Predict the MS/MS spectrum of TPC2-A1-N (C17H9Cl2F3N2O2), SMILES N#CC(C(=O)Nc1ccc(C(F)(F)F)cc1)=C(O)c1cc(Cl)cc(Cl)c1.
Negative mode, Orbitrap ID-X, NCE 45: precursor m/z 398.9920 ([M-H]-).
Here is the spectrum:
65.998 233, 160.037 25, 169.956 260, 211.967 1000
